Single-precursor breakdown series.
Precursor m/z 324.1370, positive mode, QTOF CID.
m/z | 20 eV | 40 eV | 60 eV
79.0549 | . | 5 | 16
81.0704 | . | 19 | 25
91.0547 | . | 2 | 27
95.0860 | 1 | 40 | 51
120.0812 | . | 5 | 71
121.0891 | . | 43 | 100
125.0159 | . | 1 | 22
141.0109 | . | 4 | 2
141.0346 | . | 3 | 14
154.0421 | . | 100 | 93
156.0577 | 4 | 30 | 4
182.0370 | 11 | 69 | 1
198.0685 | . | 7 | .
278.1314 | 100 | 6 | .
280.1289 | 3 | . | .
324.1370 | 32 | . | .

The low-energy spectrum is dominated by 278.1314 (C16H21ClNO+), the high-energy spectrum by 121.0891 (C8H11N+).
- What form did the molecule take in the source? [M+H]+
- Formula: C17H22ClNO3
- Please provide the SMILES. Cc1ccc(N(C)C(=O)CC2CCC(C(=O)O)CC2)cc1Cl
- Structure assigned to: 4-{[(3-chloro-4-methylphenyl)(methyl)carbamoyl]methyl}cyclohexane-1-carboxylic acid
